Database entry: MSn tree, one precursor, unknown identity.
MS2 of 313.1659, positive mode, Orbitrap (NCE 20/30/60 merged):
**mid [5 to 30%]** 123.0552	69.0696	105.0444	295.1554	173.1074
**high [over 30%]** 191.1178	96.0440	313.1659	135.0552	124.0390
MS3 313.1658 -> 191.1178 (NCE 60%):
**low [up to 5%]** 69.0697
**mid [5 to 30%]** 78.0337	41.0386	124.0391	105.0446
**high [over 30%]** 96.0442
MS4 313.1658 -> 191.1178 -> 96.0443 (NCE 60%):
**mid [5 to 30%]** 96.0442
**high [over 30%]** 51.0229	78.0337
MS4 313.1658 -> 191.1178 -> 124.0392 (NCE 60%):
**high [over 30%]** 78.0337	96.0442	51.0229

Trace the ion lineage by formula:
C17H21N4O2+ -(C6H6N2O)-> C11H15N2O+ -(C6H9N)-> C5H6NO+
1. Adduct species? [M+H]+
2. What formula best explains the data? C17H20N4O2
3. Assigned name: N,N'-pentane-1,5-diyldipyridine-2-carboxamide
4. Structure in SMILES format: O=C(NCCCCCNC(=O)c1ccccn1)c1ccccn1
